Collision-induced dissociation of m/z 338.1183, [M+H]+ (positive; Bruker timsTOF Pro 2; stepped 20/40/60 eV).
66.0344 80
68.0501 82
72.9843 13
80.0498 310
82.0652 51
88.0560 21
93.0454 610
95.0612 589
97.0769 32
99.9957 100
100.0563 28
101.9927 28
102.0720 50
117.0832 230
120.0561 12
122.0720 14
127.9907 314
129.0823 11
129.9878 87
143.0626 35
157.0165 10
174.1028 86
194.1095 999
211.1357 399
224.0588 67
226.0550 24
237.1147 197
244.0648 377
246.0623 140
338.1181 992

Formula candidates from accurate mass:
C15H17ClFN5O (+1.4 ppm), C15H19N3O4S (+4.1 ppm), C16H20FN3S2 (+8.2 ppm); 67 CHNOPSFCl formulas within 10 ppm
What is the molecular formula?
C15H17ClFN5O
Product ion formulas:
244.0648 C10H12ClFN3O+, 211.1357 C10H16FN4+, 194.1095 C10H13FN3+
Identify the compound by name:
4-chloro-N-{[(2S,4S)-4-fluoro-1-[(pyrimidin-5-yl)methyl]pyrrolidin-2-yl]methyl}-1H-pyrrole-2-carboxamide
Annotated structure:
O=C(NCC1CC(F)CN1Cc1cncnc1)c1cc(Cl)c[nH]1
